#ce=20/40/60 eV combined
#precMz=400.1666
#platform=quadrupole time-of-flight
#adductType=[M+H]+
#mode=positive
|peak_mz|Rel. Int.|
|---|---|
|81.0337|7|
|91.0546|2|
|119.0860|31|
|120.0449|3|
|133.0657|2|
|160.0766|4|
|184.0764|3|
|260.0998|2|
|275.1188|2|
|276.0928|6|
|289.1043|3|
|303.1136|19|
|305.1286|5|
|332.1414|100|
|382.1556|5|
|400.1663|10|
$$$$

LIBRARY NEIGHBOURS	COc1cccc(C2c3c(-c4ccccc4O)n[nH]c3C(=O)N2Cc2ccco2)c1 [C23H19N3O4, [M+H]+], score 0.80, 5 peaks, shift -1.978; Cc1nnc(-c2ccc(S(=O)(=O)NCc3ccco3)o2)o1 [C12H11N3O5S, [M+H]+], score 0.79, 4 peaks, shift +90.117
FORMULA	C24H21N3O3
SMILES	CCc1ccc(C2c3c(-c4ccccc4O)n[nH]c3C(=O)N2Cc2ccco2)cc1
